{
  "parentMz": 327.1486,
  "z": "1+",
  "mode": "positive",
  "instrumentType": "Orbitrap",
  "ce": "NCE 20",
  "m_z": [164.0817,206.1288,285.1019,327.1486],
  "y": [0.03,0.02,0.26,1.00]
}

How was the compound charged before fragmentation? [M+H]+. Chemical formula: C14H22N4O3S. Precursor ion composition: C14H23N4O3S+. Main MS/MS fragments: 285.1019 C11H17N4O3S+. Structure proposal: CCCOc1nccnc1N1CCC(NS(=O)(=O)C2CC2)C1. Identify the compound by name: N-[1-(3-PROPOXYPYRAZIN-2-YL)PYRROLIDIN-3-YL]CYCLOPROPANESULFONAMIDE.
